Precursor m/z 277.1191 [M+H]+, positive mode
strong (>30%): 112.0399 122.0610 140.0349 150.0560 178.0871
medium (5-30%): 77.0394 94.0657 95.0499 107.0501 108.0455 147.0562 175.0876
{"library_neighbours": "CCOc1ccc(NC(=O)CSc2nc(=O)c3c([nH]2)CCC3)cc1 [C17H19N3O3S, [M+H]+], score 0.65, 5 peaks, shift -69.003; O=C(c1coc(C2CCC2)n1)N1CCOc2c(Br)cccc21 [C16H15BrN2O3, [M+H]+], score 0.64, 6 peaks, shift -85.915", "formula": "C14H16N2O4", "smiles": "C(Oc1cc(C)on1)C(=O)Nc1ccc(OCC)cc1", "instrument": "Bruker timsTOF Pro 2", "collision_energy": "stepped 20/40/60 eV", "ccs": "165.7"}
